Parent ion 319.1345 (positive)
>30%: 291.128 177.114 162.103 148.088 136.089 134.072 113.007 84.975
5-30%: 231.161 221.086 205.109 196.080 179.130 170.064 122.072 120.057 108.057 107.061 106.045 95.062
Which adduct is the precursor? [M+H]+. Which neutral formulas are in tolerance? C15H24Cl2N2O (+2.1 ppm), C16H21F3OS (+2.2 ppm), C19H15FN4 (-2.7 ppm), C14H18N6OS (+3.0 ppm); 53 CHNOPSFCl formulas within 10 ppm. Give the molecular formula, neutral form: C14H18N6OS. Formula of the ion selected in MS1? C14H19N6OS+. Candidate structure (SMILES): CCc1nnsc1C(=O)N1CCCN(c2cccnn2)CC1. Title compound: 1-(4-ethyl-1,2,3-thiadiazole-5-carbonyl)-4-(pyridazin-3-yl)-1,4-diazepane. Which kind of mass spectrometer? Bruker timsTOF Pro 2. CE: 20/40/60 eV combined. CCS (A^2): 239.3.
